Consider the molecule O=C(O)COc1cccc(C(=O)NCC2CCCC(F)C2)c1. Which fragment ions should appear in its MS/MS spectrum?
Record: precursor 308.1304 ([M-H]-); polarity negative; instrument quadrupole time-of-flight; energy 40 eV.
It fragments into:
ABUNDANT, above 30% of base peak: 230.1187 [C14H16NO2-], 250.1252 [C14H17FNO2-]
LESS ABUNDANT, 5-30%: 148.0402 [C8H6NO2-]
LOW ABUNDANCE, below 5%: 93.0347 [C6H5O-]
